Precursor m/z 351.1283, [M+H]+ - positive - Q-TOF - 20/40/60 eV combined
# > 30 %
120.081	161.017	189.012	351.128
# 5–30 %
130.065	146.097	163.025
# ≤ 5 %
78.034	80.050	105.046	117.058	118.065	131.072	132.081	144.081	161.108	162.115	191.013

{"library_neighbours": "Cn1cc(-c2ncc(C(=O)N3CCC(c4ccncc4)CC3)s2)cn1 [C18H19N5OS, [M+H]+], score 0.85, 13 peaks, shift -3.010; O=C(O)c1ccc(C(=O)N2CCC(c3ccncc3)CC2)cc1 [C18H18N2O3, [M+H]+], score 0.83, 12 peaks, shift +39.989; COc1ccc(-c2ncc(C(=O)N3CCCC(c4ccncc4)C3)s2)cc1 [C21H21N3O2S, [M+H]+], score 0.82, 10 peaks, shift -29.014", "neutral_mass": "350.1201", "formula": "C19H18N4OS", "fragments": "189.012 C9H5N2OS+; 161.017 C8H5N2S+; 146.097 C10H12N+; 130.065 C9H8N+; 120.081 C8H10N+", "smiles": "O=C(c1cnc(-c2ccccn2)s1)N1CCC(c2ccncc2)CC1"}
